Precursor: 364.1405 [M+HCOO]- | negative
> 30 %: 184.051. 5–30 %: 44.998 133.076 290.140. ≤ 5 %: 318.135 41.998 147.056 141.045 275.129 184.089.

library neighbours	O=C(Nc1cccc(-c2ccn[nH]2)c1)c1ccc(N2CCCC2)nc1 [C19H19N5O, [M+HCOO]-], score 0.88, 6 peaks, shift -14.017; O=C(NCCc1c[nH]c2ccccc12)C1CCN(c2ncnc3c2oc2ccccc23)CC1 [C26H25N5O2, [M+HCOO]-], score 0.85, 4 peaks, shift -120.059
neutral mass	319.1433
formula	C18H17N5O
precursor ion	C19H18N5O3-
fragments	318.135 C18H16N5O-; 290.140 C17H16N5-; 184.051 C10H6N3O-; 133.076 C8H9N2-
diagnostic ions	41.998 = cyanate
smiles	O=C(Nc1cccc(-c2ccn[nH]2)c1)c1ncnc2c1CCCC2
instrument	Orbitrap ID-X
collision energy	60% (normalized)
